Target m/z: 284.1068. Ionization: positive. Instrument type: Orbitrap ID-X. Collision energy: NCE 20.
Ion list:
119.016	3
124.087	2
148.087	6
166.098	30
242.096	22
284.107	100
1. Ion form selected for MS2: [M+H]+
2. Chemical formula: C12H17N3O3S
3. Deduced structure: N(C(C)=O)c1cc(C2CC2)nn1C1CCS(=O)(=O)C1
